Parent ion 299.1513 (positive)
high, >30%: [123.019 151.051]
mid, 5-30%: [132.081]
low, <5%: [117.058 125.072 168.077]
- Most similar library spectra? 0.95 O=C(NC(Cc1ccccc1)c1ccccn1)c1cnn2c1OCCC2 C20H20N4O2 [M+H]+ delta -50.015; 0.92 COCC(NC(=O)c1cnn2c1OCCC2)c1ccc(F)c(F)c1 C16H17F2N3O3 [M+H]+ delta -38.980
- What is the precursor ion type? [M+H]+
- Proposed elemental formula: C16H18N4O2
- Enter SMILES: O=C(NC1CCCc2cccnc21)c1cnn2c1OCCC2
- Instrument: Bruker timsTOF Pro 2
- CE: 40 eV
- CCS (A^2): 169.7
